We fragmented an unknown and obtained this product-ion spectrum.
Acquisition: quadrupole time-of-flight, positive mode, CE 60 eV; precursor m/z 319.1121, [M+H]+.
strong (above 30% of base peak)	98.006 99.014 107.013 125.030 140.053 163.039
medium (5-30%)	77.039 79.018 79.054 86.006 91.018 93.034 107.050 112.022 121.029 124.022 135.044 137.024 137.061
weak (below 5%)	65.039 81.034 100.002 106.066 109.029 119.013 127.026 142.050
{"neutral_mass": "318.1038", "precursor_ion": "C16H19N2O3S+", "fragments": "163.039 C9H7O3+; 140.053 C7H10NS+; 107.013 C6H3O2+", "diagnostic_ions": "77.039 = phenyl", "formula": "C16H18N2O3S", "rdbe": "9", "groups": "amide, benzene ring, thiazole", "name": "N-[2-(1,3-thiazol-2-yl)butan-2-yl]-2,3-dihydro-1,4-benzodioxine-5-carboxamide", "smiles": "CCC(C)(NC(=O)c1cccc2c1OCCO2)c1nccs1"}
